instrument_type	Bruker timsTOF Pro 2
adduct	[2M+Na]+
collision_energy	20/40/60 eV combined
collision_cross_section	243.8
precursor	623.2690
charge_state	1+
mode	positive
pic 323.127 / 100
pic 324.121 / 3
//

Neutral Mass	300.1386
Formula	C16H17FN4O
